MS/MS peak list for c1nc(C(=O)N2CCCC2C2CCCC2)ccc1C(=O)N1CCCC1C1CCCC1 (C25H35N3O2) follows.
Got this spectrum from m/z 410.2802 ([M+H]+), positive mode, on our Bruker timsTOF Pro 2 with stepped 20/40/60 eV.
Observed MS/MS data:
67.0545: 4 <C5H7+>,
79.0544: 5 <C6H7+>,
81.0701: 25 <C6H9+>,
86.0603: 2 <C4H8NO+>,
95.0857: 3 <C7H11+>,
100.0762: 2 <C5H10NO+>,
106.0290: 3 <C6H4NO+>,
121.1015: 3 <C9H13+>,
123.1174: 4 <C9H15+>,
138.1283: 7 <C9H16N+>,
149.0349: 3 <C7H5N2O2+>,
166.1235: 54 <C10H16NO+>,
243.1500: 19 <C15H19N2O+>,
270.1604: 4 <C16H20N3O+>,
271.1447: 6 <C16H19N2O2+>,
288.1712: 8 <C16H22N3O2+>,
300.1714: 9 <C17H22N3O2+>,
392.2701: 5 <C25H34N3O+>,
410.2809: 100 <C25H36N3O2+>
Collision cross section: 214.8
